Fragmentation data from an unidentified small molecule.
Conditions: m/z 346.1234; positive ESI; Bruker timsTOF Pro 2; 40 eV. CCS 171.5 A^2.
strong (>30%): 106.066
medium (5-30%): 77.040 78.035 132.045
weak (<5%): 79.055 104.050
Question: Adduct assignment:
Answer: [M+H]+
Question: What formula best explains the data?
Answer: C17H19N3O3S
Question: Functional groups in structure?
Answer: sulfonamide, benzene ring, pyridine
Question: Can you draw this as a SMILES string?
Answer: c1ncccc1C(C)N(CC)S(=O)(=O)Cc1noc2ccccc12
Question: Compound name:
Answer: 1-(1,2-benzoxazol-3-yl)-N-ethyl-N-[1-(pyridin-3-yl)ethyl]methanesulfonamide
